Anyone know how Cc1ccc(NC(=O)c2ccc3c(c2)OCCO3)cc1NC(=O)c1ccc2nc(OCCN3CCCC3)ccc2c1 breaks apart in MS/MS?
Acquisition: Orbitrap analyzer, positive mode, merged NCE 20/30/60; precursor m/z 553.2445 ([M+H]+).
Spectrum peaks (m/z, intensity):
**Strong (above 30% of base peak)** 98.0961 [C6H12N+]
**Medium (5-30%)** 56.0493 [C3H6N+]
